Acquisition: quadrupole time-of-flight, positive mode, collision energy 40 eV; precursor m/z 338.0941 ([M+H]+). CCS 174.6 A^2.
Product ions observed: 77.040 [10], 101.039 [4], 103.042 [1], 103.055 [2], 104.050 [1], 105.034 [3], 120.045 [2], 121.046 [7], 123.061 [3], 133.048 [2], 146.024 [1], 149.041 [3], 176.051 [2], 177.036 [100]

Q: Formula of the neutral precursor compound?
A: C18H12FN3O3
Q: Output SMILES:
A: Cc1c(C(=O)Nc2nonc2-c2ccccc2)oc2ccc(F)cc12
